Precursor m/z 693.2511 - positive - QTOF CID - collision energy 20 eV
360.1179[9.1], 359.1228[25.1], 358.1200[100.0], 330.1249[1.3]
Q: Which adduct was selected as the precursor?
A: [2M+Na]+
Q: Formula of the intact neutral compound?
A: C16H21N3O3S
Q: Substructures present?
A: amide, morpholine, thiophene
Q: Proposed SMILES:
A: CC(C)c1nnc(C2CN(C(=O)C(C)c3ccsc3)CCO2)o1
